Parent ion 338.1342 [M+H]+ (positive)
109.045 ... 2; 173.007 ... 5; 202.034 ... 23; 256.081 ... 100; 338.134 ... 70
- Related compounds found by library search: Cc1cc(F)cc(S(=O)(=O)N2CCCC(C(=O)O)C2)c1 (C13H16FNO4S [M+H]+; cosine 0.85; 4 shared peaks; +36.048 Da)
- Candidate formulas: C9H20FN9S2 (+0.6 ppm), C17H24NO2PS (+1.1 ppm), C16H20FN3O2S (+2.7 ppm); 59 CHNOPSFCl formulas within 10 ppm
- Which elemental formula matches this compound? C16H20FN3O2S
- MS2 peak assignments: 256.081 C12H15FNO2S+; 202.034 C8H9FNO2S+; 173.007 C7H6FO2S+
- Candidate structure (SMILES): Cc1cc(F)cc(S(=O)(=O)N2CCCC(n3cc(C)cn3)C2)c1
- Name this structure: 1-(3-fluoro-5-methylbenzenesulfonyl)-3-(4-methyl-1H-pyrazol-1-yl)piperidine
- Which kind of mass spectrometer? Bruker timsTOF Pro 2
- CE: 20 eV
- Collision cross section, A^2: 176.8
